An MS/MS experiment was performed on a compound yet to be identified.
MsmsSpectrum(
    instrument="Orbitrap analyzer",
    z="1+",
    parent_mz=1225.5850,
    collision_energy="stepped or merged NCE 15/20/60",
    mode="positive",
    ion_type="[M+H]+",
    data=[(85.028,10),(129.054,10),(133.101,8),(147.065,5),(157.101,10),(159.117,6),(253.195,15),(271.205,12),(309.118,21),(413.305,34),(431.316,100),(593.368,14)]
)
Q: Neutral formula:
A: C57H92O28
Q: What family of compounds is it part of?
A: Steroids and steroid derivatives / Steroidal glycosides
Q: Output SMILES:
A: CC1OC(OC2C(CO)OC(OC3CCC4(C)C(=CCC5C4CCC4(C)C5CC5OC6(CCC(C)(COC7OC(CO)C(O)C(O)C7O)O6)C(C)C54)C3)C(OC3OC(CO)C(O)C(OC4OC(CO)C(O)C(O)C4O)C3O)C2O)C(O)C(O)C1O
